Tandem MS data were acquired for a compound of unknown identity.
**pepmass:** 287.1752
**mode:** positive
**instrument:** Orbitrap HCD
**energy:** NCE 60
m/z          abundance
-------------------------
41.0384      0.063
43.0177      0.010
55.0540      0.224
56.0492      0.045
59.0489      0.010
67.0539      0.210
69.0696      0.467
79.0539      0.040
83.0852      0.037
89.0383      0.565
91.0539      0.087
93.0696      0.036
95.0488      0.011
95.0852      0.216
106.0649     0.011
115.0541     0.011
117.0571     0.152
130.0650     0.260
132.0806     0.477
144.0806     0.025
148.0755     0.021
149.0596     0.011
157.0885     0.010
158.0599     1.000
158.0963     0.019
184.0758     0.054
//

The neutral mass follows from [M+H]+ as 287.1752 - 1.0073 = 286.1679 Da.
Considering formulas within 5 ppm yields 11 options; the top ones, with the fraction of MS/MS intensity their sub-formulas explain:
C17H22N2O2 -0.7 ppm, 100%
C8H24FN6O2P -1.1 ppm, 67%
C12H23ClN6 +2.3 ppm, 37%
C10H22N8S -3.1 ppm, 65%
C10H19FN8O +4.7 ppm, 67%
Result: C17H22N2O2 explains the most MS/MS signal at -0.7 ppm, RDBE 8.
Major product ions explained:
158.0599 C10H8NO+, loss of C7H15NO
132.0806 C9H10N+, loss of C8H13NO2
130.0650 C9H8N+, loss of C8H15NO2
69.0696 C5H9+, loss of C12H14N2O2
55.0540 C4H7+, loss of C13H16N2O2
For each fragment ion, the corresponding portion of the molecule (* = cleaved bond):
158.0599 *C(=O)c1cc2ccccc2n1C
132.0806 *c1cc2ccccc2n1C
130.0650 *c1cc2ccccc2n1C
55.0540 *CC(*)(C)C
Assigned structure Cn1c(C(=O)NC2CCOC(C)(C)C2)cc2ccccc21; molecular formula C17H22N2O2.
